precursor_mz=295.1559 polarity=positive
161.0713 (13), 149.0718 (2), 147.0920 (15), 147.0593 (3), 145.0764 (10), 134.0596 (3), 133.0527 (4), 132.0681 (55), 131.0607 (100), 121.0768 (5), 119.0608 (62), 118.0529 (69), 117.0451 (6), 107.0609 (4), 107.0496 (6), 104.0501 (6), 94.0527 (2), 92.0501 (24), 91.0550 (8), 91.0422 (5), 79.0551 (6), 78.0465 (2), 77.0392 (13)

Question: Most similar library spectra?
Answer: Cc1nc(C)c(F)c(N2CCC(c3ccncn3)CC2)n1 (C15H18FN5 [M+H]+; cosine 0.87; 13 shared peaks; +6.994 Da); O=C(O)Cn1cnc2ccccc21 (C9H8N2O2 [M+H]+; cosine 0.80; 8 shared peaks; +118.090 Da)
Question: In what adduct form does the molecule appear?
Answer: [M+H]+
Question: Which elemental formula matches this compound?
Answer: C17H18N4O
Question: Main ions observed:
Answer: 131.0607 C8H7N2+, 119.0608 C7H7N2+, 118.0529 C7H6N2+
Question: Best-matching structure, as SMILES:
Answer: Cc1ccc2oc(N3CCC(c4ncccn4)CC3)nc2c1
Question: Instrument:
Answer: Bruker timsTOF Pro 2
Question: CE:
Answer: 60 eV
Question: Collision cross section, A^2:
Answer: 172.9
